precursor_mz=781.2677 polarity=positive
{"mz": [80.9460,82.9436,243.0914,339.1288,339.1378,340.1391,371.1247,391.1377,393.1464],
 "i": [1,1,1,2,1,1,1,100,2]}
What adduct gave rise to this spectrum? [2M+H]+
Which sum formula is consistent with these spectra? C19H17F3N4O2
Note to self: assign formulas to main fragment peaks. 391.1377 C19H18F3N4O2+
Index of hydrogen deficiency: 12
Which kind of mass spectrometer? Bruker timsTOF Pro 2
Which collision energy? 40 eV
CCS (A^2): 279.2
